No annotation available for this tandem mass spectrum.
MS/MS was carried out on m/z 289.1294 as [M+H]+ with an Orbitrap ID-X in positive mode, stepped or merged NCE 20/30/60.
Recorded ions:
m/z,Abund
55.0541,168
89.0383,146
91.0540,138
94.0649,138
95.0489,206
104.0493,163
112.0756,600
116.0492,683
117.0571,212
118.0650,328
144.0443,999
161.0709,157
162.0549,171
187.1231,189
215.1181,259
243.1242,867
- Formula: C14H16N4O3
- Best-matching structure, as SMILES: CC(C)C(NC(=O)c1cn(-c2ccccc2)nn1)C(=O)O
